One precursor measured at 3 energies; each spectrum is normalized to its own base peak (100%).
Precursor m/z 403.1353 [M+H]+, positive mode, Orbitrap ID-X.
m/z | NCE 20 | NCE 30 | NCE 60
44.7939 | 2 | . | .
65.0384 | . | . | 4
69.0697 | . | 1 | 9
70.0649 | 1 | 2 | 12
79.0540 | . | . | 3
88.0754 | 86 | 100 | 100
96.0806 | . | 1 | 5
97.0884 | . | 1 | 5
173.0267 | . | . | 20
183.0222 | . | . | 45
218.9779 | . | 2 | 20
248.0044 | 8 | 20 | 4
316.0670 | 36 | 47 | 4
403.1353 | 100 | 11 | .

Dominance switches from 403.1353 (C17H27N2O5S2+) to 88.0754 (C4H10NO+) across the collision energy range.
Note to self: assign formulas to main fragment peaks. 316.0670 C13H18NO4S2+; 248.0044 C8H10NO4S2+; 218.9779 C7H7O4S2+; 88.0754 C4H10NO+; 70.0649 C4H8N+
Empirical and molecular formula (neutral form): C17H26N2O5S2
Elucidated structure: CC1(N2CCOCC2)CCN(S(=O)(=O)c2cccc(S(C)(=O)=O)c2)CC1
